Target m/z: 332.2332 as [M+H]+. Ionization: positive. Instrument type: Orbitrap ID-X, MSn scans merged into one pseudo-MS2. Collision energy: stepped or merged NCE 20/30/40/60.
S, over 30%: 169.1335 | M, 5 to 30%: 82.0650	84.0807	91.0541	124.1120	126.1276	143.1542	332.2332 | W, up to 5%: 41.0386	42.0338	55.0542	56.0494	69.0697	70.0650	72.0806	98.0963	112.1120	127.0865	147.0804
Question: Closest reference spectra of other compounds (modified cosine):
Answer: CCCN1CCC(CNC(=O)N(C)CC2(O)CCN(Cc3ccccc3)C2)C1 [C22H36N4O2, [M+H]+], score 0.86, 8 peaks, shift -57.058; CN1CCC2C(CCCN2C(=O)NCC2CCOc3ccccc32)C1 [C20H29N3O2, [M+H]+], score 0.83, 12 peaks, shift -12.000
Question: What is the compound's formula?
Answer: C19H29N3O2
Question: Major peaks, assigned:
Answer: 169.1335 C9H17N2O+, 143.1542 C8H19N2+, 127.0865 C6H11N2O+, 126.1276 C8H16N+, 124.1120 C8H14N+, 91.0541 C7H7+, 84.0807 C5H10N+, 82.0650 C5H8N+
Question: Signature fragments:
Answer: 91.0541 = benzyl/tropylium
Question: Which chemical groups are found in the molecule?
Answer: tertiary amine; urea; benzene ring; pyrrolidine
Question: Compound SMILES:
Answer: CCCN1CCC(CNC(=O)NC(C)C2COc3ccccc32)C1
